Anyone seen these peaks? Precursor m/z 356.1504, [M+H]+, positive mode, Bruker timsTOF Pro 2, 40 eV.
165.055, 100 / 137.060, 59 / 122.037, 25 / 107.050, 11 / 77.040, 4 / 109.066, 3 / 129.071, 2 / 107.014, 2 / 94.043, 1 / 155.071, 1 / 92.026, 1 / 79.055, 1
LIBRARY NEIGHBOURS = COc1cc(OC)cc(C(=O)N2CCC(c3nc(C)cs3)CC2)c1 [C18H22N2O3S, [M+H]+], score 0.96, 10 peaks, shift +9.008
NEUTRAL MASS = 355.1420
FORMULA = C20H21NO5
DIAGNOSTIC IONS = 77.040 = phenyl
GROUPS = carboxylic acid, amide, methoxy, benzene ring, pyrrolidine
NAME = rac-(3R,4R)-1-(3,5-dimethoxybenzoyl)-4-phenylpyrrolidine-3-carboxylic acid
SMILES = COc1cc(OC)cc(C(=O)N2CC(C(=O)O)C(c3ccccc3)C2)c1
